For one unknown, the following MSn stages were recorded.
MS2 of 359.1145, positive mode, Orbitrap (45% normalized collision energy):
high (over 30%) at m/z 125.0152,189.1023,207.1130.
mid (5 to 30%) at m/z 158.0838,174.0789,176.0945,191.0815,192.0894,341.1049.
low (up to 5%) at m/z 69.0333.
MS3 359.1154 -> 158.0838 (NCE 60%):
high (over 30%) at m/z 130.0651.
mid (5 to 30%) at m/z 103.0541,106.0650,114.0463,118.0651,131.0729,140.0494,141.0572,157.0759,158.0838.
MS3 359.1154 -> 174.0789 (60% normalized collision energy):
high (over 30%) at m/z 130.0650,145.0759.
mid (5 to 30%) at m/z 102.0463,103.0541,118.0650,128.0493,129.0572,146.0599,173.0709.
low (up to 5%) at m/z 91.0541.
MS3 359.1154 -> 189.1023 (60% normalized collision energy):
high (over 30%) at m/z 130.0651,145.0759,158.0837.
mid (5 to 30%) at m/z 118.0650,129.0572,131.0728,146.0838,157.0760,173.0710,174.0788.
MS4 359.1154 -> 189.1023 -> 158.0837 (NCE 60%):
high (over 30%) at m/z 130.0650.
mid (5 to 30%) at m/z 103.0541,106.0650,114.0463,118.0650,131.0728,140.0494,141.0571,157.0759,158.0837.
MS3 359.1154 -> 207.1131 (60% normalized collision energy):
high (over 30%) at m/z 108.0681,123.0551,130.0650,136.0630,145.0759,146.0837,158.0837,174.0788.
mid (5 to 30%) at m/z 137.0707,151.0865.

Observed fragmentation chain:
C19H20ClN2O3+ -(C9H10ClO3)-> C10H10N2+
C19H20ClN2O3+ -(C9H10ClO2)-> C10H10N2O+
C19H20ClN2O3+ -(C8H7ClO2)-> C11H13N2O+ -(CH3O)-> C10H10N2+
C19H20ClN2O3+ -(C8H5ClO)-> C11H15N2O2+
Question: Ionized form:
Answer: [M+H]+
Question: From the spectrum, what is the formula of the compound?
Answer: C19H19ClN2O3
Question: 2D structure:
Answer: c1c(NC(=O)Cc2ccc(Cl)cc2)ccc(OC)c1N1CCCC1=O
